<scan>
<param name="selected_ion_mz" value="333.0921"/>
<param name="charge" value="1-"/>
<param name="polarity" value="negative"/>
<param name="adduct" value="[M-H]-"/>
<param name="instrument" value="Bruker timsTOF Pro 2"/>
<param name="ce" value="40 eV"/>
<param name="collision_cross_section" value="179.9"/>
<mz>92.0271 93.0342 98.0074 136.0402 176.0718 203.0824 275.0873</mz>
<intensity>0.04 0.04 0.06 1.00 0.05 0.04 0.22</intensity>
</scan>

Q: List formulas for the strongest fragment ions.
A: 275.0873 C14H15N2O2S-; 176.0718 C10H10NO2-; 136.0402 C7H6NO2-; 98.0074 C4H4NS-; 92.0271 C6H4O-
Q: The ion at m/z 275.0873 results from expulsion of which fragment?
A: C2H2O2
Q: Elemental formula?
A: C16H18N2O4S
Q: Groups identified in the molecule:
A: carboxylic acid, amide, benzene ring, thiazole
Q: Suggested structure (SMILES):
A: Cc1cnc(C(C)(C)NC(=O)c2cccc(OCC(=O)O)c2)s1
